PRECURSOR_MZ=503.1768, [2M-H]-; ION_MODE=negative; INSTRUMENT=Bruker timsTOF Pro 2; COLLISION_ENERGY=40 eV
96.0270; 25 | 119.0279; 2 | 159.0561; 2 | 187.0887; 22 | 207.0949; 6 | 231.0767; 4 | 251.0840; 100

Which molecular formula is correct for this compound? C12H13FN2O3. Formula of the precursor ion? C24H25F2N4O6-. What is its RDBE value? 7. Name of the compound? 1-(3-fluoropyridine-4-amido)cyclopentane-1-carboxylic acid. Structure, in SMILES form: C1(NC(=O)c2ccncc2F)(C(=O)O)CCCC1.
